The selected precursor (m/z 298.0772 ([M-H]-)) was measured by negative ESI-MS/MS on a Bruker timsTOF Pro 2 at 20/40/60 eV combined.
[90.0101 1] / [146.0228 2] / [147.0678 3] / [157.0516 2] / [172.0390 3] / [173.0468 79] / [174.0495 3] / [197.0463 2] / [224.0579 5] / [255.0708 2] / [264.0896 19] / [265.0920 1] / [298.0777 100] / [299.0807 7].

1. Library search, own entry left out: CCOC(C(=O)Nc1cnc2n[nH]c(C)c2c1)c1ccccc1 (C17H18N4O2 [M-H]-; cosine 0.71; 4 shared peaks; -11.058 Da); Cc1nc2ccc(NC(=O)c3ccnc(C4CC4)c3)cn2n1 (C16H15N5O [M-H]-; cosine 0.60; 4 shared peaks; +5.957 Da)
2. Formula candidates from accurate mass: C10H16ClF2N3O3 (-1.2 ppm), C14H13N5OS (+1.3 ppm), C9H17NO10 (-2.6 ppm), C8H18ClN5O3S (+8.7 ppm); 37 CHNOPSFCl formulas within 10 ppm
3. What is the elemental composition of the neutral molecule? C14H13N5OS
4. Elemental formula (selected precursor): C14H12N5OS-
5. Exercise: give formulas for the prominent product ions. 173.0468 C8H5N4O-, 147.0678 C7H7N4-
6. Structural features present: amide; nitrile; pyrazole; thiazole
7. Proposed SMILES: c1(NC(=O)c2csc(C3CC3)n2)[nH]nc(C2CC2)c1C#N
8. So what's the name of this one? N-(4-cyano-3-cyclopropyl-1H-pyrazol-5-yl)-2-cyclopropyl-1,3-thiazole-4-carboxamide
